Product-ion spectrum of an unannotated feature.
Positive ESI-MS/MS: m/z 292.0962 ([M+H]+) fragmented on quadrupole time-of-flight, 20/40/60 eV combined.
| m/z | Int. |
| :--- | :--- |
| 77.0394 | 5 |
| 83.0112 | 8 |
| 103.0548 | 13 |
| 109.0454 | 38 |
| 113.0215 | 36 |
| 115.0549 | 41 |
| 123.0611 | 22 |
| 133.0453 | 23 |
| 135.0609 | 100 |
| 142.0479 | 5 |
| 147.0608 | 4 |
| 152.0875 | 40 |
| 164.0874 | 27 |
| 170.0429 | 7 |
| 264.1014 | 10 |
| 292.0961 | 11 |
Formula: C13H13F4NO2
Smiles: O=C(COCC(F)(F)F)NC1CC1c1cccc(F)c1
